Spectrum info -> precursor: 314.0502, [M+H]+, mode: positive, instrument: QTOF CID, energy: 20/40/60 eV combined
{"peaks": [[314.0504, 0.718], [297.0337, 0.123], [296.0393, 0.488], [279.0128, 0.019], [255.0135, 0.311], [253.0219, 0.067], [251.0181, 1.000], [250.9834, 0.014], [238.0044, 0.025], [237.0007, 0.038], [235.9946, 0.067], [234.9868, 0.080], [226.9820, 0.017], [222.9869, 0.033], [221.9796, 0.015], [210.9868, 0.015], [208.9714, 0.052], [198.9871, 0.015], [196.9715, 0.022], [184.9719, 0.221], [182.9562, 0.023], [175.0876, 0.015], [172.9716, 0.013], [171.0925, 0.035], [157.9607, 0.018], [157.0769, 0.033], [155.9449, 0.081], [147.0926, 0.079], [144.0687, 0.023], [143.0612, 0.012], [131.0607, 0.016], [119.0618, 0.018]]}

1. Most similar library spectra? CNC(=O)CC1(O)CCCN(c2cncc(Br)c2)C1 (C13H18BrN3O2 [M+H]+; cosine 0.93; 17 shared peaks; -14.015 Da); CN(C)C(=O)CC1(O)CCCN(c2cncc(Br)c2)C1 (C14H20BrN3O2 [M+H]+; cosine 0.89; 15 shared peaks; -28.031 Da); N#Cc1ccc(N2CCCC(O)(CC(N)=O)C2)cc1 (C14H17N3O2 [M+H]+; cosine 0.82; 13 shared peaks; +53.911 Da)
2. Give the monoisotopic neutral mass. 313.0426
3. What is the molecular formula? C12H16BrN3O2
4. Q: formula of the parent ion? C12H17BrN3O2+
5. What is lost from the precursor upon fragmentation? H2O (water) to 296.0393
6. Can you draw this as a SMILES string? Brc1cncc(N2CCCC(O)(CC(N)=O)C2)c1
7. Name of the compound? 2-[1-(5-bromopyridin-3-yl)-3-hydroxypiperidin-3-yl]acetamide
